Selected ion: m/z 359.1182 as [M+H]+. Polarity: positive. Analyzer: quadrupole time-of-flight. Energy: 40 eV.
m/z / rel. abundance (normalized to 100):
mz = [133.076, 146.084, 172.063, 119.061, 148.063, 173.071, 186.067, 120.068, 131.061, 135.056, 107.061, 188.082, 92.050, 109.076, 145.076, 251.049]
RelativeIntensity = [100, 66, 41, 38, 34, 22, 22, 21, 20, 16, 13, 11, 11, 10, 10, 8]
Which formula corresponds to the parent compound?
C17H18N4O3S
Can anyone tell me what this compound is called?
2-[2-(methanesulfonylmethyl)-1H-1,3-benzodiazol-1-yl]-N-[(pyridin-2-yl)methyl]acetamide
Molecular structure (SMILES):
CS(=O)(=O)Cc1nc2ccccc2n1CC(=O)NCc1ccccn1
